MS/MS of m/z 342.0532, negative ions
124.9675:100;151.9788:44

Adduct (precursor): [M-H]-. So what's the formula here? C14H12F3N3O2S. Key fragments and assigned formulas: 151.9788 C4HF3NS-. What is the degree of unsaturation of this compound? 9. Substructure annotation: amide; benzene ring; thiazole; trifluoromethyl. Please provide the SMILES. CC(=O)Nc1ccc(CNC(=O)c2scnc2C(F)(F)F)cc1. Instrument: Bruker timsTOF Pro 2. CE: 40 eV. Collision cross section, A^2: 177.4.
